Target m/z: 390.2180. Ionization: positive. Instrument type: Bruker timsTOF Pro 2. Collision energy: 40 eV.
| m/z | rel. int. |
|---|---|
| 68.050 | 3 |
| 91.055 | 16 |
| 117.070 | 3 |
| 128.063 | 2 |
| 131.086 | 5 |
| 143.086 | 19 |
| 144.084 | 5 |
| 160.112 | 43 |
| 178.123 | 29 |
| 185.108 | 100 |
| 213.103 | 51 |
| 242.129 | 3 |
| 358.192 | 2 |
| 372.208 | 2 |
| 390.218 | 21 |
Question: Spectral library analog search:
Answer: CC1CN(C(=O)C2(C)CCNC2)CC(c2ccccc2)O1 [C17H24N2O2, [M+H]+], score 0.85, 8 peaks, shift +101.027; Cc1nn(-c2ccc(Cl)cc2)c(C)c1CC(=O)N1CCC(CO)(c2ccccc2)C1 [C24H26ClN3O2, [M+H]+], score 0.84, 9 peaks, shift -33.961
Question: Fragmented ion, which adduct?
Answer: [M+H]+
Question: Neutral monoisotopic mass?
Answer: 389.2103
Question: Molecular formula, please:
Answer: C24H27N3O2
Question: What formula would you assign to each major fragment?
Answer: 213.103 C13H13N2O+; 185.108 C12H13N2+; 160.112 C11H14N+
Question: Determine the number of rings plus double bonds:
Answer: 13
Question: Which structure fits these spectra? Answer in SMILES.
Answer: Cc1cc(C)n(-c2ccc(CC(=O)N3CCC(CO)(c4ccccc4)C3)cc2)n1
